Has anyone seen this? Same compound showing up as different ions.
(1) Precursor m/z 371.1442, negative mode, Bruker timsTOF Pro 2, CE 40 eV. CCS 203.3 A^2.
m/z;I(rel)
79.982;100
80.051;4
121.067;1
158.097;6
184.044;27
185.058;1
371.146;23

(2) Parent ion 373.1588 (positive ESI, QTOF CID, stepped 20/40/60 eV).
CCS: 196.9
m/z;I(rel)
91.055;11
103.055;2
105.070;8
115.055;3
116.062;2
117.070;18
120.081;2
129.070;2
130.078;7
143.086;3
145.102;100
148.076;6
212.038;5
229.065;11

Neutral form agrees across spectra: 372.1515 from 371.1442 as [M-H]-, 372.1515 from 373.1588 as [M+H]+.
Q: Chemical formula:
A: C20H24N2O3S
Q: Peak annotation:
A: from the [M-H]- precursor, 184.044 C8H10NO2S-; 158.097 C11H12N-; 79.982 H2NO2S-
Q: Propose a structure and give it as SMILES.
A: Cc1cc(S(N)(=O)=O)cc(C(=O)NC2CC(C)(C)c3ccccc32)c1C
